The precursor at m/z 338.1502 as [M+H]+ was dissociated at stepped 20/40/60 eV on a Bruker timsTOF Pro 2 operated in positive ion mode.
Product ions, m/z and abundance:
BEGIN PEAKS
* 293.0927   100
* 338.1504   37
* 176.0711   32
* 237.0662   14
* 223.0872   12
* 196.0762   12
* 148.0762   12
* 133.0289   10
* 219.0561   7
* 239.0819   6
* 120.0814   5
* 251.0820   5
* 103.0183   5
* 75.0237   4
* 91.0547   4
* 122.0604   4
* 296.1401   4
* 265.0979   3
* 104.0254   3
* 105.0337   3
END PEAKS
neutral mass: 337.1426
precursor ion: C19H20N3O3+
fragments: 293.0927 C17H13N2O3+; 237.0662 C14H9N2O2+; 223.0872 C14H11N2O+; 196.0762 C13H10NO+; 176.0711 C10H10NO2+
neutral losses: C2H7N (dimethylamine or ethylamine) to 293.0927
formula: C19H19N3O3
rdbe: 12
groups: amide; lactam; benzene ring
smiles: CN(C)C(=O)c1cccc(C(=O)Nc2ccc3c(c2)NC(=O)CC3)c1
